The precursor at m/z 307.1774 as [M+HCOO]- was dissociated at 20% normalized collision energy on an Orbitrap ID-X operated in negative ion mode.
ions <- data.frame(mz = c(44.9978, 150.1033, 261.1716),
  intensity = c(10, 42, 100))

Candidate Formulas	C14H22N4O (-0.6 ppm), C14H30S2 (+1.2 ppm), C13H26O5 (+4.5 ppm), C11H23FN4O2 (-5.0 ppm)
Formula	C14H22N4O
Fragments	261.1716 C14H21N4O-; 150.1033 C8H12N3-
Neutral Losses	CH2O2 (formic acid from the adduct) to 261.1716
Name	1-(2-tert-butylpyrimidin-5-yl)-3-(3-methylcyclobutyl)urea
Smiles	CC1CC(NC(=O)Nc2cnc(C(C)(C)C)nc2)C1
